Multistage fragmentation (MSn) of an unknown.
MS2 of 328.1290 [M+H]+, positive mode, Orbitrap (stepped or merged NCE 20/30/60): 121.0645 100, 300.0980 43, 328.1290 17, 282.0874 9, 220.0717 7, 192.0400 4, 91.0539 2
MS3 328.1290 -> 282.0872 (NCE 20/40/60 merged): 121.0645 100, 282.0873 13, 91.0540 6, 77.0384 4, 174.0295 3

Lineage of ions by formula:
C17H18N3O4+ -(C2H6O)-> C15H12N3O3+
Candidate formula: C17H17N3O4. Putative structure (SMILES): CCOC(=O)c1c[nH]c2c(cnn2Cc2ccc(OC)cc2)c1=O.
